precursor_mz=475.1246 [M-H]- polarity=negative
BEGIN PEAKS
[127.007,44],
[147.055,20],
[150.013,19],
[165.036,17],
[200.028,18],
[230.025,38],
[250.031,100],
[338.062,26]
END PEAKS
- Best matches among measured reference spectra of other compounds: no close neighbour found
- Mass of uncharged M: 476.1318
- Candidate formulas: C25H21FN4O3S (+0.1 ppm), C27H25ClN2O2S (-1.4 ppm), C12H26ClF4N6O5P (-1.7 ppm), C22H22F2N4O4S (-2.3 ppm), C24H25FO7S (+2.9 ppm); 197 CHNOPSFCl formulas within 5 ppm
- Chemical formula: C25H21FN4O3S
- Molecular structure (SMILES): COc1ccccc1-n1c(CNC(=O)c2ccccc2F)nnc1SCC(=O)c1ccccc1
- MS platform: Orbitrap ID-X
- Collision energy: NCE 30%
